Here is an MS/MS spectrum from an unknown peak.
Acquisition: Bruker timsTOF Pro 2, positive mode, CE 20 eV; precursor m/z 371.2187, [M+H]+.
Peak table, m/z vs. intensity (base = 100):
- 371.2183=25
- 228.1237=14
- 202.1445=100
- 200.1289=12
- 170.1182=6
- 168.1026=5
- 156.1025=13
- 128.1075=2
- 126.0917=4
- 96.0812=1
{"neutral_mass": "370.2104", "precursor_ion": "C18H31N2O6+", "formula": "C18H30N2O6", "smiles": "OC(=O)C1CCC(NC(=O)N2CCC(COC)(C(=O)OCC)CC2)CC1"}
